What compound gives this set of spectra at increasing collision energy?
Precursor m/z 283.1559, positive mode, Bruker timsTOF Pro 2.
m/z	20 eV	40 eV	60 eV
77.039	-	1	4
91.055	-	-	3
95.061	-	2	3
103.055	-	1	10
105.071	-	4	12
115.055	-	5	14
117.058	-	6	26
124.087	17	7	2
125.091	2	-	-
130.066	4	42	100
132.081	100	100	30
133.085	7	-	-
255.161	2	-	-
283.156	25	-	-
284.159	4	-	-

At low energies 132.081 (C9H10N+) dominates the spectrum; 130.066 (C9H8N+) does so at high energies.
Adduct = [M+H]+
Formula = C16H18N4O
Smiles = N1Cc2ccccc2CC1C(=O)N1CCc2[nH]ncc2C1
